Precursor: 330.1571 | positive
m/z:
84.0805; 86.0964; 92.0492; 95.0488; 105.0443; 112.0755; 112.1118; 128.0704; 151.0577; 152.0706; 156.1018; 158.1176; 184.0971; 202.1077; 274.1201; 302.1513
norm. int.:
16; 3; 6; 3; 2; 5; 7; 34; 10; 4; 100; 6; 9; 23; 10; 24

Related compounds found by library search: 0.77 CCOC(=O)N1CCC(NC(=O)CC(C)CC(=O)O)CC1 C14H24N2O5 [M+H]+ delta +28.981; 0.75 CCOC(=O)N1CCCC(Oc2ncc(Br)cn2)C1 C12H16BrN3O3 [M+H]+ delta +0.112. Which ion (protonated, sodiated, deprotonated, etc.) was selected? [M+H]+. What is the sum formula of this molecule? C16H19N5O3. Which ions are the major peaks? 184.0971 C9H14NO3+, 158.1176 C8H16NO2+, 152.0706 C8H10NO2+, 84.0805 C5H10N+. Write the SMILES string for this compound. CCOC(=O)C1CCCN(C(=O)c2nnn(-c3ccccc3)n2)C1. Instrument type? Orbitrap ID-X. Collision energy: 30% (normalized).
